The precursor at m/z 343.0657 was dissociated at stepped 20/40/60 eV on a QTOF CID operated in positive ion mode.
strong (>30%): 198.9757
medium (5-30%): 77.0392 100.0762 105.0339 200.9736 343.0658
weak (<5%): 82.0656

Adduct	[M+H]+
Formula	C14H19BrN2O3
Fragments	198.9757 C8H8BrO+; 100.0762 C5H10NO+; 77.0392 C6H5+
Diagnostic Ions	77.0392 = phenyl
Rdbe	6
Smiles	N(Cc1ccc(OC)c(Br)c1)C(=O)C1NCCOC1C
